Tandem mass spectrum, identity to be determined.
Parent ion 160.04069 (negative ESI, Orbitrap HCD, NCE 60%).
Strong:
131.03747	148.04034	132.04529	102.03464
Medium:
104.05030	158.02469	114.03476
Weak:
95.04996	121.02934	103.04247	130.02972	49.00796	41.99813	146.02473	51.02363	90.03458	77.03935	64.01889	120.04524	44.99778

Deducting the [M-H]- adduct from the precursor gives 160.04069 + 1.0073 = 161.0480 Da.
Unambiguously C9H7NO2: the only formula within 5 ppm (+1.8 ppm, RDBE 7).
Observed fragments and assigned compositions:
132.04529 C8H6NO-, loss of carbon monoxide (CO)
131.03747 C8H5NO-, loss of CHO
114.03476 C8H4N-, loss of CH2O2
104.05030 C7H6N-, loss of C2O2
102.03464 C7H4N-, loss of C2H2O2
Rough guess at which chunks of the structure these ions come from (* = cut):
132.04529 *c1c[nH]c2cccc(O)c12
131.03747 *c1c[nH]c2cccc(O)c12
114.03476 *c1cccc2[nH]cc(*)c12
To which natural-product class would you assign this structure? Alkaloids; Tryptophan alkaloids; Simple indole alkaloids
Literature-reported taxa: Arabidopsis thaliana
Annotated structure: 4-hydroxy-1H-indole-3-carbaldehyde (C9H7NO2), O=Cc1c[nH]c2cccc(O)c12
